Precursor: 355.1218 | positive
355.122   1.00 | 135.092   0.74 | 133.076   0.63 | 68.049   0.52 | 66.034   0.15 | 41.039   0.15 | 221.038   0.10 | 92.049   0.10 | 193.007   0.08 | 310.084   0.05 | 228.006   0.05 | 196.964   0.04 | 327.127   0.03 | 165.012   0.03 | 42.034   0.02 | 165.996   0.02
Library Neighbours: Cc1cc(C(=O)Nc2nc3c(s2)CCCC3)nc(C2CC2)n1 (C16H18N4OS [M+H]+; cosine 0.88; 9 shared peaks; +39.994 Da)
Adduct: [M+H]+
Candidate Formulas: C8H22ClF2N6O3P (-0.7 ppm), C18H18N4O2S (-1.5 ppm), C19H24Cl2O2 (-2.3 ppm), C11H18N10S2 (-3.4 ppm), C11H20F5N2O3P (+3.8 ppm); 47 CHNOPSFCl formulas within 5 ppm
Formula: C18H18N4O2S
Smiles: CCOc1ccc2nc(NC(=O)c3cc(C)nc(C4CC4)n3)sc2c1
Instrument: Orbitrap ID-X, MSn scans merged into one pseudo-MS2
Collision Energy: merged NCE 20/40/45/60
